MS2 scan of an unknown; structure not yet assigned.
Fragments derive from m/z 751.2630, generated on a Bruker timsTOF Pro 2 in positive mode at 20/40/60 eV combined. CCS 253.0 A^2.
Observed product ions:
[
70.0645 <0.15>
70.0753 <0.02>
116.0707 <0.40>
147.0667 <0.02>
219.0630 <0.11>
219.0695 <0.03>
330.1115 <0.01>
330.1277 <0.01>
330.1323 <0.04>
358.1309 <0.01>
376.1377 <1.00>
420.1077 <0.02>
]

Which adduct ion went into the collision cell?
[2M+H]+
Formula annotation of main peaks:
219.0630 C10H10F3O2+, 116.0707 C5H10NO2+, 70.0645 C4H8N+
What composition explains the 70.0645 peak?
C4H8N+
Top-ranked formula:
C17H20F3NO5
How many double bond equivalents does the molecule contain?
7
Structural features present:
carboxylic acid, amide, methoxy, benzene ring, pyrrolidine, trifluoromethyl
Translate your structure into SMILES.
COc1cc(CCC(=O)N2CCCC2C(=O)O)ccc1OCC(F)(F)F
